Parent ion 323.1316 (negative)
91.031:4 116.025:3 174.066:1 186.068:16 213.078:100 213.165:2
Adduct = [M-H]-
Neutral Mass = 324.1386
Candidate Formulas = C18H17FN4O (+0.7 ppm), C7H20ClF3N8O (-3.7 ppm), C13H17F5N4 (+4.7 ppm), C14H25FO5S (-5.5 ppm), C14H23ClF2N2O2 (-8.4 ppm); 45 CHNOPSFCl formulas within 10 ppm
Formula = C18H17FN4O
Groups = benzene ring, pyridine, pyrimidine, aryl fluoride
Smiles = n1c(CC)cc(=O)[nH]c1-c1ccc(NCc2ccc(F)cc2)nc1
Instrument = Bruker timsTOF Pro 2
Collision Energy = 40 eV
Ccs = 189.1
